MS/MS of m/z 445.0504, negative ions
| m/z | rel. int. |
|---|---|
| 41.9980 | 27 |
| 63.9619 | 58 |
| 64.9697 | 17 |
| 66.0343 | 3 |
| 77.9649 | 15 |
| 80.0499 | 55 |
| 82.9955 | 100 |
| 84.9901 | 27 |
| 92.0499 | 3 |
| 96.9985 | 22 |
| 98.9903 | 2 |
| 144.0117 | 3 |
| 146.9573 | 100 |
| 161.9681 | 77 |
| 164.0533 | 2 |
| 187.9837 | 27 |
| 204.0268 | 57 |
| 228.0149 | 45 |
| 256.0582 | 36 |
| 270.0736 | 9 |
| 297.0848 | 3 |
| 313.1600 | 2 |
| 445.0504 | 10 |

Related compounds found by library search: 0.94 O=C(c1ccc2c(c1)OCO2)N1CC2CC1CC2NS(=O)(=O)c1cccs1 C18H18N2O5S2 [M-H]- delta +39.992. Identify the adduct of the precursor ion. [M-H]-. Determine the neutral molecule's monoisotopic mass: 446.0582. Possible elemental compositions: C13H10ClF3N10O3 (-0.3 ppm), C18H17F3N2O4S2 (-1.1 ppm), C14H19N6O5PS2 (-4.3 ppm); 201 CHNOPSFCl formulas within 5 ppm. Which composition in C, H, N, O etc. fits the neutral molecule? C18H17F3N2O4S2. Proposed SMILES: O=C(c1ccc(OC(F)(F)F)cc1)N1CC2CC1CC2NS(=O)(=O)c1cccs1. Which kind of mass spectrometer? Orbitrap ID-X. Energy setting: 60% (normalized).
